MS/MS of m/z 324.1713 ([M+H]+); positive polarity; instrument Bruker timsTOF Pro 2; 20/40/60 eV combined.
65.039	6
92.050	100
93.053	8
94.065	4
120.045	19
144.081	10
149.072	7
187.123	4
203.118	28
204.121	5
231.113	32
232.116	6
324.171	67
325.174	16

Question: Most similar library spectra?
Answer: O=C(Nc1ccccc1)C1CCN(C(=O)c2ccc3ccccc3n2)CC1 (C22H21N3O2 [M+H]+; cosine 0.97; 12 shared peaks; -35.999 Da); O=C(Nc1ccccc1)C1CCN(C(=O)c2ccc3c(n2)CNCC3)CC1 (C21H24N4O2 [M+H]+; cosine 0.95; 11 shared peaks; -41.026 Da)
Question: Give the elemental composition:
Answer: C19H21N3O2
Question: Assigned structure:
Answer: Cc1cccc(C(=O)N2CCC(C(=O)Nc3ccccc3)CC2)n1
